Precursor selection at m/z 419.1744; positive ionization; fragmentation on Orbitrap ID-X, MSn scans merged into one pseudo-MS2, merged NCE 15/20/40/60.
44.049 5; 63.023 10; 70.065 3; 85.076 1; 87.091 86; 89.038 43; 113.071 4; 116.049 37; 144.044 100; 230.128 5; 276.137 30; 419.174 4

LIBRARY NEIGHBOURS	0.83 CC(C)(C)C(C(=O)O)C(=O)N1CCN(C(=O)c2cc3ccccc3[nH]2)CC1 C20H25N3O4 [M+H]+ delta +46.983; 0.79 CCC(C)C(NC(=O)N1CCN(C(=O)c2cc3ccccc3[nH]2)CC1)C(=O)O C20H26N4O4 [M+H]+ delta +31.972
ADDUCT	[M+H]+
NEUTRAL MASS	418.1675
FORMULA	C20H26N4O4S
PRECURSOR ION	C20H27N4O4S+
SMILES	COC(=O)C(CCSC)NC(=O)N1CCN(C(=O)c2c[nH]c3ccccc23)CC1
